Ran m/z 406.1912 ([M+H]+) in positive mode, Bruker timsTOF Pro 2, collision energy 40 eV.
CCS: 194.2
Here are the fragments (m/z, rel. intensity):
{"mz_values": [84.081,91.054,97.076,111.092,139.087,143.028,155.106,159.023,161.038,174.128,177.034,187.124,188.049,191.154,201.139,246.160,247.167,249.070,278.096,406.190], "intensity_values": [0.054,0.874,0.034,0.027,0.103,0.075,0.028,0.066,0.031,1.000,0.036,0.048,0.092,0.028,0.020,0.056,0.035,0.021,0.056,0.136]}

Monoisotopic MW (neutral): 405.1835
Possible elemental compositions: C19H27N5O3S (+1.1 ppm), C12H21F6N9 (+3.7 ppm), C19H24FN5O4 (+6.6 ppm); 106 CHNOPSFCl formulas within 10 ppm
What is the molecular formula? C19H27N5O3S
What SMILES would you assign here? Cc1nc(S(=O)(=O)NCC(=O)NC2CCCN(Cc3ccccc3)C2)cn1C
Chemical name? N-(1-benzylpiperidin-3-yl)-2-(1,2-dimethyl-1H-imidazole-4-sulfonamido)acetamide
